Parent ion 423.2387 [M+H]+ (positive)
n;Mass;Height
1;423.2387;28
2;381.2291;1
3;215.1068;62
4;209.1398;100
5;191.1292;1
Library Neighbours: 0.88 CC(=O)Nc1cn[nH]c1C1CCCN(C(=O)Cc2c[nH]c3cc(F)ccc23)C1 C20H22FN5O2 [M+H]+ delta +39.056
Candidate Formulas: C14H28F2N10O3 (+0.1 ppm), C16H31F5N4O3 (-0.5 ppm), C24H30N4O3 (-0.9 ppm), C17H35F4N2O3P (-1.7 ppm), C18H35ClF4N2O2 (-2.1 ppm); 40 CHNOPSFCl formulas within 5 ppm
Formula: C24H30N4O3
Groups: amide, benzene ring, piperidine, furan, pyrazole
Smiles: CC(=O)Nc1cn[nH]c1C1CCCN(C(=O)Cc2coc3cc(C)c(C(C)C)cc23)C1
Instrument: Orbitrap ID-X
Collision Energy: NCE 20
